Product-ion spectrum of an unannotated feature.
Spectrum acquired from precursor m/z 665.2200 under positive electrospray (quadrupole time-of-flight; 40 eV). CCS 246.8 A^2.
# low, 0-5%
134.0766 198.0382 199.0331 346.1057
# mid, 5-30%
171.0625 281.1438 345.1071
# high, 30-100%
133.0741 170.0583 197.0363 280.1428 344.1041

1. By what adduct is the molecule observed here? [2M+Na]+
2. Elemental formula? C15H19N3O3S
3. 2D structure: CC(C)n1cnc(S(=O)(=O)N2CCCc3cccc(O)c32)c1
4. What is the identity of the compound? 1-{[1-(propan-2-yl)-1H-imidazol-4-yl]sulfonyl}-1,2,3,4-tetrahydroquinolin-8-ol
